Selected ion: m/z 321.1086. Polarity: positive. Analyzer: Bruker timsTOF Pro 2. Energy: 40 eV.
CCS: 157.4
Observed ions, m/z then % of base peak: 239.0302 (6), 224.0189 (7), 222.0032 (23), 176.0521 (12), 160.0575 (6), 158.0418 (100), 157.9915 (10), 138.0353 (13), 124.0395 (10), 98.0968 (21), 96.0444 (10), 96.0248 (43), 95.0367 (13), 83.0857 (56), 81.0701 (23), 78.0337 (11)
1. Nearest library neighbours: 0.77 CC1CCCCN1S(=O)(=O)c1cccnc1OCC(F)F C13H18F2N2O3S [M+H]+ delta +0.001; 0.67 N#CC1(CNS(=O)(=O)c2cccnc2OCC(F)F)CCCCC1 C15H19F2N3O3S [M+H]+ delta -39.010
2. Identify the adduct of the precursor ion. [M+H]+
3. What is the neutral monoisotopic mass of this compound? 320.1006
4. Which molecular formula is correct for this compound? C13H18F2N2O3S
5. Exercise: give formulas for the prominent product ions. 222.0032 C7H6F2NO3S+, 158.0418 C7H6F2NO+, 98.0968 C6H12N+, 83.0857 C6H11+, 81.0701 C6H9+
6. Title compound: 2-(2,2-difluoroethoxy)-3-[(2,2-dimethylpyrrolidin-1-yl)sulfonyl]pyridine
7. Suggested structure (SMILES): CC1(C)CCCN1S(=O)(=O)c1cccnc1OCC(F)F
